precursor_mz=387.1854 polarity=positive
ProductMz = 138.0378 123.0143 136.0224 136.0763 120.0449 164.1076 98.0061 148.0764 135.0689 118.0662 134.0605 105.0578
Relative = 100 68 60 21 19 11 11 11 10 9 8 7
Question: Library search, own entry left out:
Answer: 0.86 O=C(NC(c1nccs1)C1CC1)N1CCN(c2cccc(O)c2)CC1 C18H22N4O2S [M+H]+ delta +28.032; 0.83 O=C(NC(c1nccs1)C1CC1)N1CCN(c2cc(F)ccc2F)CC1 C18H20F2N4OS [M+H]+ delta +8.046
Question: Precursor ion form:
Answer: [M+H]+
Question: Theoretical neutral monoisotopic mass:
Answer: 386.1776
Question: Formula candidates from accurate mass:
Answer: C20H26N4O2S (+1.2 ppm), C17H24F6N2O (-3.0 ppm), C16H34O6S2 (-4.0 ppm), C19H30O6S (+4.7 ppm); 91 CHNOPSFCl formulas within 10 ppm
Question: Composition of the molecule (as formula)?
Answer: C20H26N4O2S
Question: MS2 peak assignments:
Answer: 164.1076 C10H14NO+; 148.0764 C9H10NO+; 138.0378 C7H8NS+; 136.0763 C8H10NO+; 136.0224 C7H6NS+; 123.0143 C6H5NS+; 120.0449 C7H6NO+; 98.0061 C4H4NS+
Question: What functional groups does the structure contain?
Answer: aniline nitrogen; urea; benzene ring; piperazine; thiazole
Question: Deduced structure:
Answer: CCOc1ccccc1N1CCN(C(=O)NC(c2nccs2)C2CC2)CC1
Question: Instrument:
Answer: Bruker timsTOF Pro 2
Question: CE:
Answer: 60 eV
Question: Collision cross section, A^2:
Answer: 193.7
